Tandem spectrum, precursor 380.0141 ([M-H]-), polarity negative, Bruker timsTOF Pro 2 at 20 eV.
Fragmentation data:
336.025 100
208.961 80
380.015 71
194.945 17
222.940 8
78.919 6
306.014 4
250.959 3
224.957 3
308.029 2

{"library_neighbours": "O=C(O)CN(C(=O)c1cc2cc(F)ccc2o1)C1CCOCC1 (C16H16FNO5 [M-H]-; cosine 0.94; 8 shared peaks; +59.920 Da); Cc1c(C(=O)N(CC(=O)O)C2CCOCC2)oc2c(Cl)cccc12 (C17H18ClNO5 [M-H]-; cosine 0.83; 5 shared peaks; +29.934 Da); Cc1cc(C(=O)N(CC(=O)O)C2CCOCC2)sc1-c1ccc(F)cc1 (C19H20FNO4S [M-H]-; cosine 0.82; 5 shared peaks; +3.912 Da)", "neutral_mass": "381.0212", "formula": "C16H16BrNO5", "precursor_ion": "C16H15BrNO5-", "fragments": "336.025 C15H15BrNO3-; 306.014 C14H13BrNO2-; 222.940 C9H4BrO2-; 194.945 C8H4BrO-; 78.919 Br-", "neutral_losses": "CO2 (carbon dioxide) to 336.025", "groups": "carboxylic acid, amide, benzene ring, furan, aryl bromide", "smiles": "O=C(O)CN(C(=O)c1cc2cc(Br)ccc2o1)C1CCOCC1"}
